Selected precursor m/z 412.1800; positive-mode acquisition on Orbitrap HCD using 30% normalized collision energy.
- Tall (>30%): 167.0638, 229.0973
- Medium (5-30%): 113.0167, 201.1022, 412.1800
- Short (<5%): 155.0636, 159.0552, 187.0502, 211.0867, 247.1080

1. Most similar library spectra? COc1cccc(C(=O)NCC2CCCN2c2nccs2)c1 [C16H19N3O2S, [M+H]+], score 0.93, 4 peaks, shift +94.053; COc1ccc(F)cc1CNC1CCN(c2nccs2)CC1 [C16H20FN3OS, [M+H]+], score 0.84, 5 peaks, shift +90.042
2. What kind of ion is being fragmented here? [M+H]+
3. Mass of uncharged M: 411.1729
4. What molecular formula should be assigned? C21H25N5O2S
5. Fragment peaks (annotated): 229.0973 C13H13N2O2+; 201.1022 C12H13N2O+; 167.0638 C8H11N2S+; 159.0552 C9H7N2O+; 113.0167 C4H5N2S+
6. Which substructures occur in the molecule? amide, benzene ring, piperidine, pyrazole, thiazole
7. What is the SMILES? CCCOc1cn(-c2ccccc2)nc1C(=O)NC1CCN(c2nccs2)CC1
